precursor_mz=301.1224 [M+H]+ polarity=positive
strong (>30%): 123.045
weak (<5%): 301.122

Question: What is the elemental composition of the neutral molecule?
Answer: C13H20N2O4S
Question: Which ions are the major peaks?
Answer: 123.045 C7H7O2+
Question: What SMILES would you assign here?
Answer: Cc1cc(C(=O)NC2CCN(S(C)(=O)=O)CC2)c(C)o1
Question: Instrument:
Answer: Bruker timsTOF Pro 2
Question: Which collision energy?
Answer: 20 eV
Question: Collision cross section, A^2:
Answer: 166.6
